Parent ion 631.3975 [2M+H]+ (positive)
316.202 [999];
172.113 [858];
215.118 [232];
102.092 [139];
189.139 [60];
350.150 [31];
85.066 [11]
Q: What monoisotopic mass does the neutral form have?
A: 315.1947
Q: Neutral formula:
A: C18H25N3O2
Q: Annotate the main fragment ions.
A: 316.202 C18H26N3O2+; 215.118 C13H15N2O+; 189.139 C12H17N2+; 172.113 C12H14N+; 102.092 C5H12NO+
Q: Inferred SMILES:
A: Cc1ccc2c(CCNC(=O)NC3CCOCC3)cn(C)c2c1
Q: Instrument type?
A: Bruker timsTOF Pro 2
Q: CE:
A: stepped 20/40/60 eV
Q: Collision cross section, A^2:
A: 254.6
